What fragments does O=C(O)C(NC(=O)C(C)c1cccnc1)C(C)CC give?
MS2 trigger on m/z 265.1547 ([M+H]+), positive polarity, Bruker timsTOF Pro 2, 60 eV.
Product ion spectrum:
77.039:6[C6H5+] 78.035:8[C5H4N+] 79.042:16[C5H5N+] 79.054:2[C6H7+] 106.066:100[C7H8N+] 134.061:2[C8H8NO+]
Ion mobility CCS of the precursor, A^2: 168.5
